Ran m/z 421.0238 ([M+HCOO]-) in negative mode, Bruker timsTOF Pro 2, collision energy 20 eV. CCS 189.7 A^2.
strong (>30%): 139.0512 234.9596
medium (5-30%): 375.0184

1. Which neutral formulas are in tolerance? C15H12ClF3N2O2S (-1.1 ppm), C8H14F5N2O5PS (-6.7 ppm), C14H14Cl2N2O6 (+7.2 ppm); 202 CHNOPSFCl formulas within 10 ppm
2. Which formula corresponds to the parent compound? C15H12ClF3N2O2S
3. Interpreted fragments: 375.0184 C15H11ClF3N2O2S-, 234.9596 C9H3ClF3S-, 139.0512 C6H7N2O2-
4. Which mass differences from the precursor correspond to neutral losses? CH2O2 (formic acid from the adduct) to 375.0184
5. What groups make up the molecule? amide, benzene ring, pyrrolidine, thiophene, trifluoromethyl, aryl chloride
6. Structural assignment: NC(=O)C1CCN(C(=O)c2sc3cc(C(F)(F)F)ccc3c2Cl)C1
